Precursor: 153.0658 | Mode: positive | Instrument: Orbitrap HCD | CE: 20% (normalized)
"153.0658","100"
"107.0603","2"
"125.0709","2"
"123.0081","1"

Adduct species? [M+H]+. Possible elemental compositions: C7H8N2O2 (-0.4 ppm). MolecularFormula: C7H8N2O2. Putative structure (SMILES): O=C(O)C1CCc2nccn21.
